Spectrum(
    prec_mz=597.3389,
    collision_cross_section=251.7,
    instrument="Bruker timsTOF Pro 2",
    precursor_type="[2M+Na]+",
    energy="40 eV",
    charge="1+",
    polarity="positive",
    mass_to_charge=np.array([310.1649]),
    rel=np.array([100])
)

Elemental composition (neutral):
C15H21N5O
Determine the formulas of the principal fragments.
310.1649 C15H21N5NaO+
